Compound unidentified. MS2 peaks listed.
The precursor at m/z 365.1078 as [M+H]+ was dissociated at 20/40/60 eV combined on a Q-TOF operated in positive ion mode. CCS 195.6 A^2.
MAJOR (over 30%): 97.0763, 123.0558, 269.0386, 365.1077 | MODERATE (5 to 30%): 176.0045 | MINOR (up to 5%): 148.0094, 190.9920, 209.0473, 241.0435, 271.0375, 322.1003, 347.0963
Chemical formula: C19H16N4O2S
Write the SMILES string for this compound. Cc1cc(C(=O)Nc2nc3ccc(Oc4ccccc4)cc3s2)n(C)n1
